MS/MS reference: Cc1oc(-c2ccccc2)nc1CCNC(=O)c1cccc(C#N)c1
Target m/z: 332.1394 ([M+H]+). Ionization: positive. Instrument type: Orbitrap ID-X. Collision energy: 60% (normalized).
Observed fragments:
43.0177:19[C2H3O+] 55.0540:51 83.0488:100 104.0492:13[C7H6N+] 105.0332:11[C7H5O+] 120.0442:12[C7H6NO+] 130.0285:78[C8H4NO+] 130.0396:17
